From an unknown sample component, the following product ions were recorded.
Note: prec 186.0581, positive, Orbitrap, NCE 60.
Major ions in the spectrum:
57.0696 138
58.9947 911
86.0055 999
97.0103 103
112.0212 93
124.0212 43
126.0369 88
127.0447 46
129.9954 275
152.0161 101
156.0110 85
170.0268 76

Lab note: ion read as [M+H]+, so M = 186.0581 - 1.0073 = 185.0508 Da.
A 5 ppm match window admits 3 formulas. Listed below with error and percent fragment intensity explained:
C8H11NO2S -1.2 ppm, 100%
C6H5F2N5 -2.6 ppm, 5%
C5H9F2NO4 +4.6 ppm, 5%
A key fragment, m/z 86.0055, matches C3H4NS+ derived from C8H11NO2S and has no counterpart in C6H5F2N5.
C8H11NO2S is favoured by the fragmentation data (-1.2 ppm; RDBE 4).
Explained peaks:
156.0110 C6H6NO2S+, loss of C2H6
152.0161 C7H6NOS+, loss of CH6O
129.9954 C4H4NO2S+, loss of butene (C4H8)
126.0369 C6H8NS+, loss of C2H4O2
112.0212 C5H6NS+, loss of C3H6O2 (methyl acetate or propionic acid)
86.0055 C3H4NS+, loss of C5H8O2
57.0696 C4H9+, loss of C4H3NO2S; butyl cation
Verdict: CC(C)(C)c1ncsc1C(=O)O (formula C8H11NO2S).
